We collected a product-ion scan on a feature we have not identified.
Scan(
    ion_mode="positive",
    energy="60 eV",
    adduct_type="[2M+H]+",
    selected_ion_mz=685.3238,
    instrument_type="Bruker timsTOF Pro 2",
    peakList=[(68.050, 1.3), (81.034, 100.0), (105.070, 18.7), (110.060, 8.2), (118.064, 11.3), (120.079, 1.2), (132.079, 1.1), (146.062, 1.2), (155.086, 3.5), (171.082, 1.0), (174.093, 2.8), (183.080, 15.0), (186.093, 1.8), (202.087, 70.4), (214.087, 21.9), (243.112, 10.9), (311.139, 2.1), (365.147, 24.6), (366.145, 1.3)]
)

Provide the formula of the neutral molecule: C19H22N2O4. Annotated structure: COCc1ccccc1CNC(=O)C1CC(=O)N(Cc2ccco2)C1. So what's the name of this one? 1-[(furan-2-yl)methyl]-N-{[2-(methoxymethyl)phenyl]methyl}-5-oxopyrrolidine-3-carboxamide.
